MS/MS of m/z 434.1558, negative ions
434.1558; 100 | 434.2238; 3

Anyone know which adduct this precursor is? [M-H]-
Neutral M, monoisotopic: 435.1628
Formula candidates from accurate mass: C21H26FN3O4S (+0.6 ppm), C14H30ClN3O10 (+2.5 ppm), C13H30N3O11P (+2.9 ppm), C15H29Cl2F2N5O3 (+3.5 ppm); 88 CHNOPSFCl formulas within 5 ppm
Candidate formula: C21H26FN3O4S
What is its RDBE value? 10
MS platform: Orbitrap ID-X
Energy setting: 20% (normalized)
